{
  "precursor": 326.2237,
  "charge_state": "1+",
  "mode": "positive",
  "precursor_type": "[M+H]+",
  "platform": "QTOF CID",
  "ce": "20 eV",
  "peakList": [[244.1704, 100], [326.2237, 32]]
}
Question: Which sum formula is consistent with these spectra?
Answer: C20H27N3O
Question: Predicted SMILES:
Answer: c1(C)ccc(CCC(=O)N2CCCC2Cn2ccnc2C)c(C)c1
